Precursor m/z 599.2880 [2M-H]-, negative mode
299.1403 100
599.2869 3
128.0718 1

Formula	C17H20N2O3
Precursor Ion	C34H39N4O6-
Rdbe	9
Smiles	C(C(=O)N1CCCC(C(=O)O)C1)c1c[nH]c2cc(C)ccc12
Instrument	Bruker timsTOF Pro 2
Collision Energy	20 eV
Ccs	234.6
